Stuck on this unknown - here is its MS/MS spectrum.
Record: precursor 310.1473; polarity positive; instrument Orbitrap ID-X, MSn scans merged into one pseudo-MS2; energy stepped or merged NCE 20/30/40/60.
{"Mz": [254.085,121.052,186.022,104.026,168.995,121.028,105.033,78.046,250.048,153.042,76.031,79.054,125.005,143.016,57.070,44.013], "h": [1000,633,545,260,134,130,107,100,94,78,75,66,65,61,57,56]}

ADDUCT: [M+H]+
NEUTRAL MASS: 309.1399
PRECURSOR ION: C16H24NO3S+
FRAGMENTS: 254.085 C12H16NO3S+; 186.022 C7H8NO3S+; 168.995 C7H5O3S+; 121.052 C7H7NO+; 104.026 C7H4O+
NEUTRAL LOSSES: C4H8 (butene) to 254.085
DIAGNOSTIC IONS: 105.033 = benzoyl, 57.070 = butyl cation
FORMULA: C16H23NO3S
RDBE: 6
GROUPS: amide; sulfone; benzene ring
SMILES: CC(C)(C)NC(=O)c1ccc(S(=O)(=O)C2CCCC2)cc1
